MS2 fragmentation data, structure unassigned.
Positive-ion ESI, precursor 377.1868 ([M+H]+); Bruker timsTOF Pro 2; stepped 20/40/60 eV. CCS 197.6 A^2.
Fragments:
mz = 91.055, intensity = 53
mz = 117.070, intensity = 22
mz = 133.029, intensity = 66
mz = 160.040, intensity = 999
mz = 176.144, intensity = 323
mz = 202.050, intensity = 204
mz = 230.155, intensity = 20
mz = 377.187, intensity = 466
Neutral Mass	376.1787
Precursor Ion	C23H25N2O3+
Fragments	202.050 C11H8NO3+; 176.144 C12H18N+; 160.040 C9H6NO2+; 133.029 C8H5O2+; 91.055 C7H7+
Diagnostic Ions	91.055 = benzyl/tropylium
Formula	C23H24N2O3
Rdbe	13
Groups	amide, imide, benzene ring, piperidine
Name	2-[3-(4-benzylpiperidin-1-yl)-3-oxopropyl]-2,3-dihydro-1H-isoindole-1,3-dione
Smiles	O=C(CCN1C(=O)c2ccccc2C1=O)N1CCC(Cc2ccccc2)CC1
